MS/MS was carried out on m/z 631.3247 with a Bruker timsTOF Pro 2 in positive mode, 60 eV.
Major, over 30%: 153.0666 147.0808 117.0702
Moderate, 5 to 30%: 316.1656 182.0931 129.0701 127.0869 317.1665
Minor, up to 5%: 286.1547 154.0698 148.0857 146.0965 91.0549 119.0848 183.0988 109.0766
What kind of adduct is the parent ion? [2M+H]+
Exact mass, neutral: 315.1583
What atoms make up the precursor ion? C34H43N6O6+
Give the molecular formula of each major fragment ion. 316.1656 C17H22N3O3+, 182.0931 C8H12N3O2+, 153.0666 C7H9N2O2+, 147.0808 C10H11O+, 117.0702 C9H9+
Deduce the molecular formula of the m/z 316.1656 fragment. C17H22N3O3+
Is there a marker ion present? 91.0549 = benzyl/tropylium
Best-fit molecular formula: C17H21N3O3
What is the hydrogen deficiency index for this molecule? 9
What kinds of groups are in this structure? alcohol, nitrile, urea, benzene ring, pyrrolidine
2D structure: N#CCC1(O)CCN(C(=O)NCc2cccc3c2CCOC3)C1
